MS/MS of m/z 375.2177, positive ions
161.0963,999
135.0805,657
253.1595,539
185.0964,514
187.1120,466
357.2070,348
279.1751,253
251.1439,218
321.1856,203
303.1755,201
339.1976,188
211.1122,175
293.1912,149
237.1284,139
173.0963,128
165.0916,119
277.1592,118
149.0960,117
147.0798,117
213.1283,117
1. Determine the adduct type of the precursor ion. [M+H]+
2. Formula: C22H30O5
3. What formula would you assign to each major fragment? 357.2070 C22H29O4+; 279.1751 C20H23O+; 253.1595 C18H21O+; 251.1439 C18H19O+; 187.1120 C13H15O+; 185.0964 C13H13O+; 161.0963 C11H13O+; 135.0805 C9H11O+
4. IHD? 8
5. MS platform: Orbitrap ID-X
6. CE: 20% (normalized)
